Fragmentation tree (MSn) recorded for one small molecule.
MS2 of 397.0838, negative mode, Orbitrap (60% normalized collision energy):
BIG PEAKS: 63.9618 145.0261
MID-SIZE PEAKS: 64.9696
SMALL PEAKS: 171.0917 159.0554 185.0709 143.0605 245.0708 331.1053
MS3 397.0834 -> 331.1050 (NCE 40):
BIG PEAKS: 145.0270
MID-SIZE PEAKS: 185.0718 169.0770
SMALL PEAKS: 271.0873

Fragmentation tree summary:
C18H16F3N2O3S- -(H2O2S)-> C18H14F3N2O-
ADDUCT	[M-H]-
FORMULA	C18H17F3N2O3S
SMILES	O=C(Nc1ccc(N2CCCCS2(=O)=O)cc1)c1ccccc1C(F)(F)F
